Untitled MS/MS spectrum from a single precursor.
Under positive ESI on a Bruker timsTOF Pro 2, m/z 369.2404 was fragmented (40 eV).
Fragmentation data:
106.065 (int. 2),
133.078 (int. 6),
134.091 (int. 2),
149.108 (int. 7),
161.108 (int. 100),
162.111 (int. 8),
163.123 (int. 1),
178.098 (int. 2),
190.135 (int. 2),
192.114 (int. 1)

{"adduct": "[M+H]+", "formula": "C20H28N6O", "smiles": "CN1C(=O)CC(CNCc2ccc(N3CCCC3)nc2)C1c1cnn(C)c1"}
